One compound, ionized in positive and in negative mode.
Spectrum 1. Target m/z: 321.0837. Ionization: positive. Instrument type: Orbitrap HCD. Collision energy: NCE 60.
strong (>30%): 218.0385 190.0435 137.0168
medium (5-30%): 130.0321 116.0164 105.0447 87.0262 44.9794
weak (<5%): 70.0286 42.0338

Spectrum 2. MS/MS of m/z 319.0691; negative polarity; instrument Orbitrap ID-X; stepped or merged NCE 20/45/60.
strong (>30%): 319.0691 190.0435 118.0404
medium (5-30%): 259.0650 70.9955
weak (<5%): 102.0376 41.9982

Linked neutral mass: 320.0764 from 321.0837 as [M+H]+; 320.0764 from 319.0691 as [M-H]-
Question: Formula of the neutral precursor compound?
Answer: C14H16N4OS2
Question: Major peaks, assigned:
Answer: from the [M-H]- precursor, 259.0650 C12H11N4OS-; 190.0435 C9H8N3S-; 70.9955 C3H3S-
Question: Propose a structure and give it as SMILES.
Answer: Cc1nc(Nc2ccccn2)sc1C(=O)N1CCSCC1
Question: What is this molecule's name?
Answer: N-[4-METHYL-5-(THIOMORPHOLINE-4-CARBONYL)-1,3-THIAZOL-2-YL]PYRIDIN-2-AMINE
